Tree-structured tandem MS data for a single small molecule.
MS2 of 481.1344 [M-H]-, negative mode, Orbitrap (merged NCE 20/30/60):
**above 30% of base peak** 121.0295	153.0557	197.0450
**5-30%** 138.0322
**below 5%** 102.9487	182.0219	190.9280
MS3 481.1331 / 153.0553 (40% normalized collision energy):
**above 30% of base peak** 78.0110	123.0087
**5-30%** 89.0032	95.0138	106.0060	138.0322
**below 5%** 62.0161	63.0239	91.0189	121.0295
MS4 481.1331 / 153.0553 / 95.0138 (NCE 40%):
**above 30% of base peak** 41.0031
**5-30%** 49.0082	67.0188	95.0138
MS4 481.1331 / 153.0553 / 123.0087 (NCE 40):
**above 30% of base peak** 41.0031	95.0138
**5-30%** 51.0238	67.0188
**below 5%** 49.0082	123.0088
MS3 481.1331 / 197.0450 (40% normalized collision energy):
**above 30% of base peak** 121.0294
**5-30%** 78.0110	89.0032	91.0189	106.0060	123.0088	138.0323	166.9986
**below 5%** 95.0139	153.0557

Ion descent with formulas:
C22H25O12-, minus C14H16O9 gives C8H9O3-, minus C3H6O gives C5H3O2-
C22H25O12-, minus C14H16O9 gives C8H9O3-, minus C2H6 gives C6H3O3-
C22H25O12-, minus C13H16O7 gives C9H9O5-
Q: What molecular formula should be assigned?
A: C22H26O12
Q: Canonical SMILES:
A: c1c(C(=O)OCc2ccc(OC3OC(CO)C(O)C(O)C3O)c(O)c2)cc(OC)c(O)c1OC
